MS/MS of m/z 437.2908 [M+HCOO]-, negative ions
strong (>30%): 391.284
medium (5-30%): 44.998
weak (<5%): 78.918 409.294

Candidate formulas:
C24H40O4 (-0.2 ppm), C17H40N6O2S (-1.9 ppm), C19H41ClN4O2 (+2.0 ppm), C21H41FO5 (-3.1 ppm), C17H37FN6O3 (+3.8 ppm); 10 CHNOPSFCl formulas within 5 ppm
Formula:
C24H40O4
Which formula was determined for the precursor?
C25H41O6-
Peak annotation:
391.284 C24H39O4-, 44.998 CHO2-
Which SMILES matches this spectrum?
CC(CCC(=O)O)C1CCC2C3C(O)CC4CC(O)CCC4(C)C3CCC12C
Found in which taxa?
Homo sapiens
MS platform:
Orbitrap ID-X
CE:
20% (normalized)
